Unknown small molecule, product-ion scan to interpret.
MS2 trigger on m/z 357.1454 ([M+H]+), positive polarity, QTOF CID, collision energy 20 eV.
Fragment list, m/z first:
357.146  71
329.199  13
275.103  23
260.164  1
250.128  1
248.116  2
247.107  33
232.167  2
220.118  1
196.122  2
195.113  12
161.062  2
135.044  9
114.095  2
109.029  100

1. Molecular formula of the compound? C19H20N2O5
2. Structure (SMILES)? c1(C)ccc(C(=O)N2CCN(C(=O)C3COc4ccccc4O3)CC2)o1
3. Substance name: 1-(2,3-dihydro-1,4-benzodioxine-2-carbonyl)-4-(5-methylfuran-2-carbonyl)piperazine
